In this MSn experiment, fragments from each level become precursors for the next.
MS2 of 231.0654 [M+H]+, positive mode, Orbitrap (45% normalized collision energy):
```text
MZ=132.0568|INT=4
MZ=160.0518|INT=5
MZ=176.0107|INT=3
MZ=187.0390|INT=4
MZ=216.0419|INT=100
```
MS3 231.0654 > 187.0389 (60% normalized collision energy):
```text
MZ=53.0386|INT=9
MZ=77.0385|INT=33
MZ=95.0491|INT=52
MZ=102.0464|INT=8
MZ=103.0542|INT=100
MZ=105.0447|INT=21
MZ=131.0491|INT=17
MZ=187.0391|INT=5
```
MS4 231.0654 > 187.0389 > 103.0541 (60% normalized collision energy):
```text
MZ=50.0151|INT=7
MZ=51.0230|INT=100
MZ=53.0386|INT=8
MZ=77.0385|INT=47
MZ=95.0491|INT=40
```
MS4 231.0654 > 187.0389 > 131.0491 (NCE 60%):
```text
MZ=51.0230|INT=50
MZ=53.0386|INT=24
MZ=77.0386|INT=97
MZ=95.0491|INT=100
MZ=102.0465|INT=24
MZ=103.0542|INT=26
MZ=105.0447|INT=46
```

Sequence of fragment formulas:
C13H11O4+ -(C2H4O)-> C11H7O3+ -(C2O2)-> C9H7O+
Anyone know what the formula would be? C13H10O4
Biosynthetic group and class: Polyketides / Chromanes / Chromones
SMILES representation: COc1c2ccoc2cc2oc(C)cc(=O)c12
Which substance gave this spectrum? Visnagin
Source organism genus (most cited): Ammi
